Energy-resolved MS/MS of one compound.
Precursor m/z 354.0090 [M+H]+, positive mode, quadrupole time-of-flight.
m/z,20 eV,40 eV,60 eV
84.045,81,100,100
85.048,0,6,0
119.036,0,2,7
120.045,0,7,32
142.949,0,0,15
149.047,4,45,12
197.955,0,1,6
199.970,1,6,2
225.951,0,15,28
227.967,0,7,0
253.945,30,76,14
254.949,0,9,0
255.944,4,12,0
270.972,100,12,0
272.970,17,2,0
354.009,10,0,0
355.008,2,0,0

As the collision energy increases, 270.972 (C9H8BrN2O3+) gives way to 84.045 (C4H6NO+) as the dominant ion.
Main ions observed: 270.972 C9H8BrN2O3+; 253.945 C9H5BrNO3+; 225.951 C8H5BrNO2+; 149.047 C8H7NO2+; 142.949 C5H4Br+; 120.045 C7H6NO+; 84.045 C4H6NO+. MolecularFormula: C13H12BrN3O4. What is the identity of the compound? 6-bromo-3-oxo-N-(5-oxopyrrolidin-3-yl)-3,4-dihydro-2H-1,4-benzoxazine-7-carboxamide. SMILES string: O=C1CC(NC(=O)c2cc3c(cc2Br)NC(=O)CO3)CN1.
